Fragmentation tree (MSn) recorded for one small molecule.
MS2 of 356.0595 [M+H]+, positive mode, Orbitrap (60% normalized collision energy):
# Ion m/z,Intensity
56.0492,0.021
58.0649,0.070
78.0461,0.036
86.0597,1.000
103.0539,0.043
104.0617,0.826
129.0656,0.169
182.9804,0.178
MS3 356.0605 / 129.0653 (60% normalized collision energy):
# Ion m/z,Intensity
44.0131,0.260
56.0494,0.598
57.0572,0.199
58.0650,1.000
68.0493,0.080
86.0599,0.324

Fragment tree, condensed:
C14H19BrN3O3+, minus C9H10BrNO gives C5H9N2O2+
{"formula": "C14H18BrN3O3", "smiles": "CC(NC(=O)N1CCOC(C(N)=O)C1)c1ccc(Br)cc1"}
